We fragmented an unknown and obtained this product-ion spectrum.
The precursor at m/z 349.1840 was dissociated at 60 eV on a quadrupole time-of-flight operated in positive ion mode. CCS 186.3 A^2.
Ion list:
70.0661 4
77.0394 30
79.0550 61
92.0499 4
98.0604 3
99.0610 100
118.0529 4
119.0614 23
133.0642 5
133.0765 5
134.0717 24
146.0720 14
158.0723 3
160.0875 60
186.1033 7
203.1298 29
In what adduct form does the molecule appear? [M+H]+
Molecular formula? C18H22F2N4O
Structural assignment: O=C(C1CCC(F)(F)CC1)N1CCN(c2nc3ccccc3[nH]2)CC1
